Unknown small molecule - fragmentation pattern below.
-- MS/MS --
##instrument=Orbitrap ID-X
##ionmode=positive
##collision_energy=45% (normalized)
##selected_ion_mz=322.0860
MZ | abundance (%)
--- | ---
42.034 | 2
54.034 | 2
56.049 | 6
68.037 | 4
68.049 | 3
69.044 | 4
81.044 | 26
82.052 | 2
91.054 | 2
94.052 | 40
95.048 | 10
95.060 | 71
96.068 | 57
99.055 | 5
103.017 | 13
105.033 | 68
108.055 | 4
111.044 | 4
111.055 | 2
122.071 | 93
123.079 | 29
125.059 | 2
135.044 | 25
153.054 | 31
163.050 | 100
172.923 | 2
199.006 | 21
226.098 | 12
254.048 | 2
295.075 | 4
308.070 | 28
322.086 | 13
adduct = [M+H]+
neutral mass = 321.0783
precursor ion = C14H16N3O4S+
fragments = 122.071 C6H8N3+; 105.033 C7H5O+; 96.068 C5H8N2+; 95.060 C5H7N2+; 94.052 C5H6N2+
diagnostic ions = 105.033 = benzoyl
formula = C14H15N3O4S
rdbe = 9
groups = ester; methoxy; sulfonamide; benzene ring; pyrazole
smiles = COC(=O)c1ccc(S(=O)(=O)N2CCn3nccc3C2)cc1
